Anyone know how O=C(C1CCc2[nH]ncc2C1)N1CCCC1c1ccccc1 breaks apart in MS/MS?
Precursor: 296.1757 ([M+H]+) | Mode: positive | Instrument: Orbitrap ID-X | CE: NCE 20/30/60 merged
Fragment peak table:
major, above 30% of base peak: 91.0539 [C7H7+], 121.0757 [C7H9N2+], 148.1117 [C10H14N+], 296.1761 [C18H22N3O+] | moderate, 5-30%: 94.0648 [C6H8N+], 129.0696 [C10H9+], 131.0852 [C10H11+], 149.0706 [C8H9N2O+]
